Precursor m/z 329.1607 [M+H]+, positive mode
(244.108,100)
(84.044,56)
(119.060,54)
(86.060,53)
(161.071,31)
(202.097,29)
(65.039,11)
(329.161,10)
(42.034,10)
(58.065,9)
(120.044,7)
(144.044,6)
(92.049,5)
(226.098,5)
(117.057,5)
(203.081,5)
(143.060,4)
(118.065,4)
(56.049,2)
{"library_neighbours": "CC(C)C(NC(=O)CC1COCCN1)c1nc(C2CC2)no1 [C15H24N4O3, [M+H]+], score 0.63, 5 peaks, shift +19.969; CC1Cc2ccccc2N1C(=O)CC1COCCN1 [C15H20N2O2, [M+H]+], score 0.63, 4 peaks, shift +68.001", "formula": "C17H20N4O3", "fragments": "244.108 C13H14N3O2+; 202.097 C11H12N3O+; 161.071 C9H9N2O+; 86.060 C4H8NO+; 84.044 C4H6NO+", "groups": "amide, secondary amine, benzene ring, morpholine, pyrimidine", "smiles": "Cc1cc(=O)nc(-c2ccc(NC(=O)CC3COCCN3)cc2)[nH]1", "instrument": "Orbitrap ID-X, MSn scans merged into one pseudo-MS2", "collision_energy": "merged NCE 20/30/40/60"}
